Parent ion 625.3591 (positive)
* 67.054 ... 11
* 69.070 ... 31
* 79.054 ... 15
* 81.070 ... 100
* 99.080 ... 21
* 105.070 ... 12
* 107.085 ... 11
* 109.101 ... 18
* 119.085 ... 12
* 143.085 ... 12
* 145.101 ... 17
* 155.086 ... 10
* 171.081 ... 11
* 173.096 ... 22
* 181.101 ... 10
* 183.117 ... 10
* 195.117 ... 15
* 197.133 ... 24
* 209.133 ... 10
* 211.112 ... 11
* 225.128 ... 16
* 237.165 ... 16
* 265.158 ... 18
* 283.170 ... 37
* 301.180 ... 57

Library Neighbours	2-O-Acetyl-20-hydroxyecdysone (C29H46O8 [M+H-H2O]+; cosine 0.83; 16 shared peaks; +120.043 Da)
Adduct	[M+H-H2O]+
Formula	C33H54O12
Diagnostic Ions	69.070 = prenyl cation
Class	Lipids and lipid-like molecules > Steroids and steroid derivatives > Bile acids, alcohols and derivatives
Groups	ketone; alcohol; glycoside; steroid-type tetracycle
Smiles	CC(C)(CCC(O)C(C)(O)C1CCC2(O)C3=CC(=O)C4CC(O)C(O)CC4(C)C3CCC12C)OC1OC(CO)C(O)C(O)C1O
Instrument	Orbitrap ID-X
Collision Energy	NCE 60%
